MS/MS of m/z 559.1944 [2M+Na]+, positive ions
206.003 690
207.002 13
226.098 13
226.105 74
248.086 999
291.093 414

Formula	C13H14F2N2O2
Instrument	Bruker timsTOF Pro 2
Collision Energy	40 eV
Ccs	228.6
